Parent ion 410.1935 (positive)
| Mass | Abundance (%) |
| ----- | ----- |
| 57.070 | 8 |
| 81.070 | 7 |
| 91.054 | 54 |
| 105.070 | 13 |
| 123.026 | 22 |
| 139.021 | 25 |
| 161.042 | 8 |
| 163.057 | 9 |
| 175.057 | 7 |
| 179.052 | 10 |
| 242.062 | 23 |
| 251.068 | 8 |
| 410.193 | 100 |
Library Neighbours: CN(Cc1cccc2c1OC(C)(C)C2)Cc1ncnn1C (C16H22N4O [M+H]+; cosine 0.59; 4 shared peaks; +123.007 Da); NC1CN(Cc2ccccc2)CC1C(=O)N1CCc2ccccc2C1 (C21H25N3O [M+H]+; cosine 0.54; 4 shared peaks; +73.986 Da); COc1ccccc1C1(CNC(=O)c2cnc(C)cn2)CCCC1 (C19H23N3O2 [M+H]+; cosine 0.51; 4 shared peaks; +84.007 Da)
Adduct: [M+H]+
Candidate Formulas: C20H31N3O2S2 (+1.1 ppm), C14H28ClF4N5O2 (-1.3 ppm), C13H29F2N3O9 (-2.4 ppm), C19H36ClNO2S2 (-3.4 ppm); 49 CHNOPSFCl formulas within 5 ppm
Formula: C20H31N3O2S2
Smiles: CCCCCCCCCCCCc1ccc(S(=O)(=O)Nc2nncs2)cc1
Instrument: Orbitrap ID-X
Collision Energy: NCE 20
